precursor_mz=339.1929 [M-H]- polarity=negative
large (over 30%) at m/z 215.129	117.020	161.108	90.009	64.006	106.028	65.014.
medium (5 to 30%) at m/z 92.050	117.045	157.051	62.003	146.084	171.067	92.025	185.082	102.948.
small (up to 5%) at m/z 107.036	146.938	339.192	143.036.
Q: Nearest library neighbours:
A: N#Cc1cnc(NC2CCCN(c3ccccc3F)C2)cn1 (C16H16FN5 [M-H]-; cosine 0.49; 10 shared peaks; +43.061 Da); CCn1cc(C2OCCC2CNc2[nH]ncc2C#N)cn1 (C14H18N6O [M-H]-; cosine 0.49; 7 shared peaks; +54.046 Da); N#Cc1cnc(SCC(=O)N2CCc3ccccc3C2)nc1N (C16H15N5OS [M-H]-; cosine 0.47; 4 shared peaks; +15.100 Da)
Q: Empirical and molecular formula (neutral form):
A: C18H24N6O
Q: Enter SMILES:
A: CCCC(CCC)C(=O)Nc1c(C#N)cnn1-c1nc(C)cc(C)n1
Q: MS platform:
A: Orbitrap ID-X, MSn scans merged into one pseudo-MS2
Q: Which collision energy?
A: merged NCE 20/30/40/60
